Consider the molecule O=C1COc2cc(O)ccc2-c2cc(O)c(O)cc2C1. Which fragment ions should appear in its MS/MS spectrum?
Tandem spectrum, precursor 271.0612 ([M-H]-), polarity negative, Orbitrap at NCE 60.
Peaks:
109.0289 262
133.0288 264
157.0650 332
159.0443 999
161.0236 347
167.0493 284
173.0599 521
183.0442 754
185.0598 214
187.0391 261
197.0598 252
199.0391 250
200.0470 256
201.0547 962
211.0390 916
212.0469 313
225.0548 595
227.0340 652
228.0418 551
229.0495 326
